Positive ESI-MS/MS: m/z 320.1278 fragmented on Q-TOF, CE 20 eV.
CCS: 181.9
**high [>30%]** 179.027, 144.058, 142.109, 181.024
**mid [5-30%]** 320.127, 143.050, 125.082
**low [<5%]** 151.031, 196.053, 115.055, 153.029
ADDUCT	[M+H]+
FORMULA	C15H18ClN5O
FRAGMENTS	179.027 C10H8ClO+; 143.050 C10H7O+; 142.109 C5H12N5+
RDBE	9
GROUPS	amide; benzene ring; aryl chloride
SMILES	CCCC(NC(=O)C1CC1c1cccc(Cl)c1)c1nnn[nH]1
